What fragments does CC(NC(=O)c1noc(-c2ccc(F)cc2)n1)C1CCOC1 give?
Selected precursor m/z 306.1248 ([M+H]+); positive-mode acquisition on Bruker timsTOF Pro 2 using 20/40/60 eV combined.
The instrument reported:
[69.070 4] | [75.023 4] | [79.055 4] | [81.070 10] | [95.030 33] | [97.065 5]
[99.081 24] | [114.092 3] | [123.024 100] | [165.046 3] | [208.052 12] | [220.052 8]
[234.068 2] | [306.125 31]
Collision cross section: 171.0
